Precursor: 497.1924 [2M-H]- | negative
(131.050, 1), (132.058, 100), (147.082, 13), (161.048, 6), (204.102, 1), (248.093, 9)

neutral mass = 249.1001
formula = C13H15NO4
fragments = 248.093 C13H14NO4-, 161.048 C9H7NO2-, 147.082 C10H11O-, 132.058 C9H8O-
smiles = COc1ccc(C2C(C(=O)O)CC(=O)N2C)cc1
instrument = Bruker timsTOF Pro 2
collision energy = 60 eV
ccs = 231.7
